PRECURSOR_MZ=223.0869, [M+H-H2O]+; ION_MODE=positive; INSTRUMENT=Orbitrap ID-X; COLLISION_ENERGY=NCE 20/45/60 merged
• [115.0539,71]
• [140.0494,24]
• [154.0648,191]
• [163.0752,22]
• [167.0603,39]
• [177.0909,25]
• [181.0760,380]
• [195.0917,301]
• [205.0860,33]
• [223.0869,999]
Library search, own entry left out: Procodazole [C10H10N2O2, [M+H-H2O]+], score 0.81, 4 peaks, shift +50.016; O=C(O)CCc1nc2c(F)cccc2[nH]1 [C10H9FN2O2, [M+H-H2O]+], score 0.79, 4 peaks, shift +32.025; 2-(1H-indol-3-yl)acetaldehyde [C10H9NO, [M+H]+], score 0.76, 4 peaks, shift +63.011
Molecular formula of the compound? C14H12N2O2
To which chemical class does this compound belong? Alkaloids and derivatives > Harmala alkaloids
Substructure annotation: carboxylic acid; benzene ring; pyridine; indole
Best-matching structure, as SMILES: O=C(O)CCc1nccc2c1[nH]c1ccccc12
Chemical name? 3-(9H-pyrido(3,4-b)indol-1-yl)propanoic acid
Typical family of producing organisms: Simaroubaceae
